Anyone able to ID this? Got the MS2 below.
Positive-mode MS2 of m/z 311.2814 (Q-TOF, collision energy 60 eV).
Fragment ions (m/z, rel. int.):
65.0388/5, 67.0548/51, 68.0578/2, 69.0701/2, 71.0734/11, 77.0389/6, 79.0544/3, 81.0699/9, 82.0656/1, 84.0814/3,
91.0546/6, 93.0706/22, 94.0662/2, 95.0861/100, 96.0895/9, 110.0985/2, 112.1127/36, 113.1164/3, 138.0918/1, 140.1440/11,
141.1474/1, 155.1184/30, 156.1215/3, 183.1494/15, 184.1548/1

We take [M+H]+, so the intact neutral weighs 311.2814 - 1.0073 = 310.2741 Da.
10 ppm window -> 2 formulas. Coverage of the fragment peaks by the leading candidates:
C17H34N4O +2.8 ppm, 90%
C10H31FN10 +7.7 ppm, 8%
Formula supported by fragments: C17H34N4O, +2.8 ppm, RDBE 3.
Consistent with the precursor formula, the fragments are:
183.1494 C10H19N2O+, loss of C7H16N2
155.1184 C8H15N2O+, loss of C9H20N2
140.1440 C9H18N+, loss of C8H17N3O
112.1127 C7H14N+, loss of C10H21N3O
95.0861 C7H11+, loss of C10H24N4O
93.0706 C7H9+, loss of C10H26N4O
81.0699 C6H9+, loss of C11H26N4O
71.0734 C4H9N+, loss of C13H26N3O
67.0548 C5H7+, loss of C12H28N4O
Confirmed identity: 1-[3-(dimethylamino)cyclopentyl]-3-({1-[(dimethylamino)methyl]cyclopentyl}methyl)urea, C17H34N4O, CN(C)CC1(CNC(=O)NC2CCC(N(C)C)C2)CCCC1
